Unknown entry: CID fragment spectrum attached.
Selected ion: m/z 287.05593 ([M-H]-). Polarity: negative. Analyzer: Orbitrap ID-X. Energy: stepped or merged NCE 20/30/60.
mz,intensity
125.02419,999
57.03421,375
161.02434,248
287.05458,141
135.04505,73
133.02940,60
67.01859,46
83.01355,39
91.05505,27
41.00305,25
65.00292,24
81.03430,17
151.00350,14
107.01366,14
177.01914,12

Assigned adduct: [M-H]-. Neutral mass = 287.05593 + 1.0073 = 288.0632 Da.
30 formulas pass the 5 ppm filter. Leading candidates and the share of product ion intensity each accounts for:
C13H14F2O3S +0.1 ppm, 100%
C15H12O6 -0.6 ppm, 100%
C10H13ClN4O4 +2.3 ppm, 100%
C12H13FO7 -4.6 ppm, 100%
Candidate C15H12O6 preferred (-0.6 ppm, RDBE 10); candidates such as C12H13FO7 achieve the same coverage only with more heteroatom kinds.
The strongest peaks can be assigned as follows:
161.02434 C9H5O3-, loss of C6H6O3
135.04505 C8H7O2-, loss of C7H4O4
133.02940 C8H5O2-, loss of C7H6O4
125.02419 C6H5O3-, loss of C9H6O3
57.03421 C3H5O-, loss of C12H6O5
Bond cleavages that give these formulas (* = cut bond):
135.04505 *CC(*)c1c(O)cccc1O
125.02419 *Oc1cc(O)cc(O)c1*
Answer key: 4H-1-Benzopyran-4-one, 2-(2,6-dihydroxyphenyl)-2,3-dihydro-5,7-dihydroxy-, (2S)- (C15H12O6); SMILES O=C1CC(c2c(O)cccc2O)Oc2cc(O)cc(O)c21
NP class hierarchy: Shikimates and Phenylpropanoids / Flavonoids
